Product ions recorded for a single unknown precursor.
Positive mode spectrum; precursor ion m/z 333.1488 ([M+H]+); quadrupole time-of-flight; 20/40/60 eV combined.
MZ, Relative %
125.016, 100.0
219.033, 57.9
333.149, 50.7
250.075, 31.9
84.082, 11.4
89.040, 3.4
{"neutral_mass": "332.1404", "precursor_ion": "C17H22ClN4O+", "fragments": "250.075 C12H13ClN3O+, 219.033 C11H8ClN2O+, 125.016 C7H6Cl+", "diagnostic_ions": "125.016 = chlorobenzyl, 84.082 = tetrahydropyridinium (piperidine type)", "formula": "C17H21ClN4O", "rdbe": "9", "groups": "amide, secondary amine, benzene ring, piperidine, pyrazole, aryl chloride", "smiles": "CN(C(=O)c1cnn(Cc2ccccc2Cl)c1)C1CCNCC1"}
